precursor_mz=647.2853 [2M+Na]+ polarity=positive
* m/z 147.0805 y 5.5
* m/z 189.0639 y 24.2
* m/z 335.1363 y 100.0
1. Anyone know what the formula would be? C18H20N2O3
2. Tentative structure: Cc1cccc2c1OCCC2NC(=O)c1coc(CC2CC2)n1
3. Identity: 2-(cyclopropylmethyl)-N-[(4R)-8-methyl-3,4-dihydro-2H-1-benzopyran-4-yl]-1,3-oxazole-4-carboxamide
4. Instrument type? Bruker timsTOF Pro 2
5. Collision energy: 60 eV
6. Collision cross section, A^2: 266.9
